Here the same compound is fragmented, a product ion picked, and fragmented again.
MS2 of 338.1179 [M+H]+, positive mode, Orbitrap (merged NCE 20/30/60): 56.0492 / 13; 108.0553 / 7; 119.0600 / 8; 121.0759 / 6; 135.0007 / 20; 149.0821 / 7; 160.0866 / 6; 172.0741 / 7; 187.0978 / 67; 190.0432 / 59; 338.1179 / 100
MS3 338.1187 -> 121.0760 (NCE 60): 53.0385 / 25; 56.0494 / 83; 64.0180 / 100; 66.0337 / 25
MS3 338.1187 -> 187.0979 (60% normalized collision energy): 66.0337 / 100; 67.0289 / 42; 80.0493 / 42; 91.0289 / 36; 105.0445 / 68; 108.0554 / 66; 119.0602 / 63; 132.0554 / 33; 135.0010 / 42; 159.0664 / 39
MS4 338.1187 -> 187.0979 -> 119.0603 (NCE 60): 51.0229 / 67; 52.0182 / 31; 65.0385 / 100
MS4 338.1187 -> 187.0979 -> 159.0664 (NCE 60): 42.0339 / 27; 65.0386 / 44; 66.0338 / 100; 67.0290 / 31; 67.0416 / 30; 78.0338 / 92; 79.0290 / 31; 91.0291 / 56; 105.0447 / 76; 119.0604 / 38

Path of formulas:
C16H16N7S+ -(C6H5N3S)-> C10H11N4+ -(C2H4)-> C8H7N4+
formula: C16H15N7S
smiles: Cc1cc(NC2CN(c3ncnc4ccsc34)C2)n2nccc2n1
